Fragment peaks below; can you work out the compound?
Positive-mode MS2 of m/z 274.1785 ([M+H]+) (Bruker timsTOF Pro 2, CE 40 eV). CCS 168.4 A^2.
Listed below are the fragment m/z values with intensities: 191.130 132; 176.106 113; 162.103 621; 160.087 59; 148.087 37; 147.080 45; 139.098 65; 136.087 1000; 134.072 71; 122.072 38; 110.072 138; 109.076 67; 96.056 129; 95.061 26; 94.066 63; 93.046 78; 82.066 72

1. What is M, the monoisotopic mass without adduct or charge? 273.1702
2. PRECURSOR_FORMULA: C13H20N7+
3. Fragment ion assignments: 162.103 C9H12N3+, 136.087 C7H10N3+, 110.072 C5H8N3+
4. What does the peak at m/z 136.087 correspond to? C7H10N3+
5. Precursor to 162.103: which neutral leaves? C4H8N4
6. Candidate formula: C13H19N7
7. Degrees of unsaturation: 8
8. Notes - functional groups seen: tertiary amine, aniline nitrogen, piperazine, pyrimidine
9. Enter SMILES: Cc1cnc(N2CCN(Cc3n[nH]c(C)n3)CC2)nc1
